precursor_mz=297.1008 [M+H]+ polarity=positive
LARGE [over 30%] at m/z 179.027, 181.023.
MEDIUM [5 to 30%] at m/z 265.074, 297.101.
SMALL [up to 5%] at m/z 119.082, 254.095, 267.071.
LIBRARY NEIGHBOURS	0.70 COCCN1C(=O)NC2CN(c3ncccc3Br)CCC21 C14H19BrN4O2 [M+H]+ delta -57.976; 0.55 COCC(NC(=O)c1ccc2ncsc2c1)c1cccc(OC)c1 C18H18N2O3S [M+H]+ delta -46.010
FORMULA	C14H17ClN2O3
SMILES	COCCN1C(=O)NC2CC1(C)Oc1c(Cl)cccc12
NAME	6-chloro-10-(2-methoxyethyl)-9-methyl-8-oxa-10,12-diazatricyclo[7.3.1.0,2,7]trideca-2,4,6-trien-11-one
INSTRUMENT	Bruker timsTOF Pro 2
COLLISION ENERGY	20 eV
CCS	161.3
